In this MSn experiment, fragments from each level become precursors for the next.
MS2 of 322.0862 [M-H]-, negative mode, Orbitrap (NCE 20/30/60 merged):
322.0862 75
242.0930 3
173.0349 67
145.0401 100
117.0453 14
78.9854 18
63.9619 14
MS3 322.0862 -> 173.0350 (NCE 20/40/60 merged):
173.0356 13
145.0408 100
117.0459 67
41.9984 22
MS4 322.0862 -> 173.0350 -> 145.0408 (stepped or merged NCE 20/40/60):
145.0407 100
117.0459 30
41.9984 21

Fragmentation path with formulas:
C14H16N3O4S- -(C5H11NO2S)-> C9H5N2O2- -(CO)-> C8H5N2O-
What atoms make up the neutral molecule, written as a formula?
C14H17N3O4S
Which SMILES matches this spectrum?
CS(=O)(=O)C1CCN(C(=O)Cn2c(=O)[nH]c3ccccc32)C1
